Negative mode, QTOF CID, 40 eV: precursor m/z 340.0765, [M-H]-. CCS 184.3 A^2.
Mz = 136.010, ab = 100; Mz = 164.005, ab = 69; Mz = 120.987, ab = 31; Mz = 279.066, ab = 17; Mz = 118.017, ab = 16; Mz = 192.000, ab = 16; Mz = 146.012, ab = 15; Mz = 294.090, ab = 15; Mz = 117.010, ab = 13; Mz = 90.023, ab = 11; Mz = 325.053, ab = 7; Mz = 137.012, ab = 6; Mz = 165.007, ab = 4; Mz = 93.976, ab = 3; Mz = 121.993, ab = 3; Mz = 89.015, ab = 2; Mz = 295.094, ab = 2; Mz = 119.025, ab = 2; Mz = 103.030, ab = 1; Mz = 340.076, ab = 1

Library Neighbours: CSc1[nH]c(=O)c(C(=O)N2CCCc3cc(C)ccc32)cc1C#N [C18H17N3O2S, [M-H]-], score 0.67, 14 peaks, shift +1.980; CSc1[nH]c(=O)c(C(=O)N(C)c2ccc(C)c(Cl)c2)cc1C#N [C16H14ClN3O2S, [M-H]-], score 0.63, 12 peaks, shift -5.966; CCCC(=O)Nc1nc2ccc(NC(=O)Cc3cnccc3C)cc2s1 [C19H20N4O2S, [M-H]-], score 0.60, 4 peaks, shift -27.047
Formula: C17H15N3O3S
Precursor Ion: C17H14N3O3S-
Smiles: COc1ccc2c(c1)CCN2C(=O)c1cc(C#N)c(SC)[nH]c1=O
